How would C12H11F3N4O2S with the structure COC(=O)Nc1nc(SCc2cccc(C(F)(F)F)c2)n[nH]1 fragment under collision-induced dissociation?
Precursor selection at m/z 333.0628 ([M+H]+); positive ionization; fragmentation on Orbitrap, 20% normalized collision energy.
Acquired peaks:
s, >30%: [333.0626 [C12H12F3N4O2S+] 313.0566 [C12H11F2N4O2S+] 159.0416 [C8H6F3+]]
m, 5-30%: [269.0669 [C11H11F2N4S+] 173.0574 130.0308]
w, <5%: [293.0503 [C12H10FN4O2S+] 289.0732 [C11H12F3N4S+] 249.0607 [C11H10FN4S+]]
